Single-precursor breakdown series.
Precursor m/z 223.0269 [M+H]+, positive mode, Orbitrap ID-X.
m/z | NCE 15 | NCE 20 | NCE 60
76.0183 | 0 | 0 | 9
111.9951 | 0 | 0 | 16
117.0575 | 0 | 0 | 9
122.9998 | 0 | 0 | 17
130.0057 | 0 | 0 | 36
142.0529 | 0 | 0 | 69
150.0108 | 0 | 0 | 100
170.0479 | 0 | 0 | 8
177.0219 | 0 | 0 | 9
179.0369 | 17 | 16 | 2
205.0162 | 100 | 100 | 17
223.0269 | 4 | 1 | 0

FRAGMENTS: 205.0162 C10H6ClN2O+, 179.0369 C9H8ClN2+, 142.0529 C9H6N2+, 111.9951 C5H3ClN+
FORMULA: C10H7ClN2O2
SMILES: O=C(O)c1cccn1-c1ncccc1Cl
